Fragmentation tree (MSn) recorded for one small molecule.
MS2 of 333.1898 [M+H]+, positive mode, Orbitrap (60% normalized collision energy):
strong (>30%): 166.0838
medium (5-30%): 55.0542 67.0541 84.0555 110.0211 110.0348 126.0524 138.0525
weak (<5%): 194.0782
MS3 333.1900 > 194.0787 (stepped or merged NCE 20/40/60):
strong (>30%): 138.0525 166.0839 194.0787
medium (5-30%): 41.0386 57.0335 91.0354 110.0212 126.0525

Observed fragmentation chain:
C15H24F3N4O+ -(C7H13N3)-> C8H11F3NO+
Determine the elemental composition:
C15H23F3N4O
Structure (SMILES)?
FC(F)(F)CN1CCCC(C(=O)Nc2cnn(C(C)(C)C)c2)C1
